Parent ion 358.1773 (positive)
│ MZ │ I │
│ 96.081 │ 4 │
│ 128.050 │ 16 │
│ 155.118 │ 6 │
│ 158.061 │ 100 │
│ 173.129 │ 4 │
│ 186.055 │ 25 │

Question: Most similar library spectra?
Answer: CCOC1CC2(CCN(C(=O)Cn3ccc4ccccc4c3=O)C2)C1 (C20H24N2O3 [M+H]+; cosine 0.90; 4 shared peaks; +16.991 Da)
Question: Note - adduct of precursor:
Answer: [M+H]+
Question: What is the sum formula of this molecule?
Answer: C19H23N3O4
Question: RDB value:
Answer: 10
Question: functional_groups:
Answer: amide, alcohol, benzene ring, pyridine, piperidine
Question: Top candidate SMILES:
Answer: O=C(Cn1ccc2ccccc2c1=O)N1CCCC(O)(CC(=O)NC)C1
Question: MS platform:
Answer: Bruker timsTOF Pro 2
Question: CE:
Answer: 40 eV
Question: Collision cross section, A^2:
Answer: 177.6
